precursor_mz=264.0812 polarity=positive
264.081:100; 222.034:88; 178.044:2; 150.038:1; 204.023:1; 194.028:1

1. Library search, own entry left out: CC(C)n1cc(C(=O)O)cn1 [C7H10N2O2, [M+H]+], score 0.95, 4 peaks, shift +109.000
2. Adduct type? [M+H]+
3. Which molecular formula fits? C12H13N3O2S
4. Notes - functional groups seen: carboxylic acid; pyrazole; thiazole
5. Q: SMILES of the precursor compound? CCCn1nccc1C=Cc1ncc(C(=O)O)s1
6. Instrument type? Bruker timsTOF Pro 2
7. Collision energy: 20 eV
